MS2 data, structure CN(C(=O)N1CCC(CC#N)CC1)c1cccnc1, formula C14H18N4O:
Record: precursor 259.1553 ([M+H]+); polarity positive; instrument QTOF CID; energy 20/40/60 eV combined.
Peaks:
peakList = [
    (259.156, 1.00, "C14H19N4O+"),
    (164.119, 0.43, "C9H14N3+"),
    (96.045, 0.11, "C5H6NO+"),
    (81.071, 0.11, "C6H9+"),
    (137.071, 0.07, "C7H9N2O+"),
    (109.077, 0.06, "C6H9N2+"),
    (79.055, 0.06, "C6H7+"),
    (107.061, 0.05, "C6H7N2+"),
    (108.081, 0.05, "C7H10N+"),
    (151.087, 0.05, "C8H11N2O+"),
    (135.056, 0.05, "C7H7N2O+"),
    (93.058, 0.03, "C6H7N+")
]
Ion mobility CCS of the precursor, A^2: 155.6
